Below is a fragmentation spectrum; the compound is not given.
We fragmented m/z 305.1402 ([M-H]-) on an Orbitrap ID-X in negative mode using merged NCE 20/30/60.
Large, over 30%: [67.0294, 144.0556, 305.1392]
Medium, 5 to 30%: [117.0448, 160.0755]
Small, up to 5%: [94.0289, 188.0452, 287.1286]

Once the [M-H]- adduct is accounted for, M = 305.1402 + 1.0073 = 306.1475 Da.
The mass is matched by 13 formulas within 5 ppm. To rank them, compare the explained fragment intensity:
C18H18N4O -1.9 ppm, 99%
C11H15FN10 +3.1 ppm, 93%
C10H22N6O3S +0.2 ppm, 82%
C8H16F2N10O -0.6 ppm, 69%
C13H18F4N4 +2.3 ppm, 62%
C11H15FN10 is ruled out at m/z 287.1286, a fragment that C18H18N4O explains as C18H15N4-.
Formula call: C18H18N4O | -1.9 ppm | RDBE 12
My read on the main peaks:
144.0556 C8H6N3-, loss of C10H11NO
67.0294 C3H3N2-, loss of C15H14N2O
So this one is N-mesityl-6-(1H-pyrazol-1-yl)nicotinamide, C18H18N4O, with SMILES Cc1cc(C)cc(C)c1NC(=O)c1ccc(-n2cccn2)nc1.
